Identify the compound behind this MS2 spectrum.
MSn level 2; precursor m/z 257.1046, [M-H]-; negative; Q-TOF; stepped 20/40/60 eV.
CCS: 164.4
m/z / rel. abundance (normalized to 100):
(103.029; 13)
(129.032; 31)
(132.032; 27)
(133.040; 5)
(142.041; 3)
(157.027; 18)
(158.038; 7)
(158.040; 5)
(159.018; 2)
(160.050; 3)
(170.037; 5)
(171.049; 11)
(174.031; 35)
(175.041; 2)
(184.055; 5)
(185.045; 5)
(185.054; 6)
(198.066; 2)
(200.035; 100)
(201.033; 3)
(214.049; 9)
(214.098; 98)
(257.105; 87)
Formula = C13H14N4O2
Smiles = CC(C)Cc1noc(-c2cccc3[nH]c(=O)[nH]c23)n1
